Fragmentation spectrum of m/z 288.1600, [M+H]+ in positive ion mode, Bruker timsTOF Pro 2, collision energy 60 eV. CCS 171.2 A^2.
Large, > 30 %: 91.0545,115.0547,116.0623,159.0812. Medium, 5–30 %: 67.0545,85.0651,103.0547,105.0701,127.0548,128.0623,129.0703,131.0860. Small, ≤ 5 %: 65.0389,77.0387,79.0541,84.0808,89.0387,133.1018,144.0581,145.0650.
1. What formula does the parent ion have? C17H22NO3+
2. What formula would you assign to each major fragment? 159.0812 C11H11O+; 116.0623 C9H8+; 115.0547 C9H7+
3. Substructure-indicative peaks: 77.0387 = phenyl
4. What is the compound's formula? C17H21NO3
5. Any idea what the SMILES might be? Cc1ccc2c(CC(=O)NCC3CCCO3)coc2c1C
